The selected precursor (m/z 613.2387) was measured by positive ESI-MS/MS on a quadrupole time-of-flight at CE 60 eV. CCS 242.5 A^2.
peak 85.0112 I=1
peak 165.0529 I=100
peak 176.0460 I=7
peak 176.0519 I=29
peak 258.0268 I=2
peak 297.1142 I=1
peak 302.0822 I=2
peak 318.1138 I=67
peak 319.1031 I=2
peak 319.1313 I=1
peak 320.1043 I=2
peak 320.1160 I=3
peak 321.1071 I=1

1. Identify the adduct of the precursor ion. [2M+Na]+
2. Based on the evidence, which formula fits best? C15H21NO3S
3. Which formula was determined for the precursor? C30H42N2NaO6S2+
4. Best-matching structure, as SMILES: CC(C)(CC(=O)O)CC(=O)N1CCCC1c1cccs1
